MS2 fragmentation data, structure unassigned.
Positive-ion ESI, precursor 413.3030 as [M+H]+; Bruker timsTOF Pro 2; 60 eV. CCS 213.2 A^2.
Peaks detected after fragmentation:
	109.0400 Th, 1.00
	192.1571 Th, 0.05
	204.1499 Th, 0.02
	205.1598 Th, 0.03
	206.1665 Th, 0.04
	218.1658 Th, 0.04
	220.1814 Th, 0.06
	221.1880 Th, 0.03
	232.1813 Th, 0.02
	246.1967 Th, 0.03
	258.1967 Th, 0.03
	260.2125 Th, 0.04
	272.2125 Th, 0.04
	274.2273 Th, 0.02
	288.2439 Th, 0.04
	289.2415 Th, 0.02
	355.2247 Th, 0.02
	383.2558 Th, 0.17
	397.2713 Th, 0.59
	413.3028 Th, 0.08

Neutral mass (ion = [M+H]+): 413.3030 - 1.0073 = 412.2957 Da.
We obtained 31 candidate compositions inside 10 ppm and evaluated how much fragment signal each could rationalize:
C23H36N6O +1.6 ppm, 98%
C21H41N4O2P -2.4 ppm, 97%
C23H41FN2OS +8.2 ppm, 98%
Equal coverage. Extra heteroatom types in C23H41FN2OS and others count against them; C23H36N6O stands (+1.6 ppm, RDBE 9).
Taking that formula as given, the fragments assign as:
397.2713 C22H33N6O+, loss of CH4
383.2558 C21H31N6O+, loss of C2H6
288.2439 C18H30N3+, loss of C5H7N3O
272.2125 C17H26N3+, loss of C6H11N3O
260.2125 C16H26N3+, loss of C7H11N3O
220.1814 C13H22N3+, loss of C10H15N3O
109.0400 C5H5N2O+, loss of C18H32N4
Suggested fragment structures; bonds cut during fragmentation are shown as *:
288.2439 *CC1CCN(c2cc(C(C)(C)C)nc(C(C)(C)C)n2)CC1
272.2125 *C1CCN(c2cc(C(C)(C)C)nc(C(C)(C)C)n2)CC1
109.0400 *C(=O)c1cnn(C)c1
Match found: C23H36N6O / Cn1cc(C(=O)NCC2CCN(c3cc(C(C)(C)C)nc(C(C)(C)C)n3)CC2)cn1
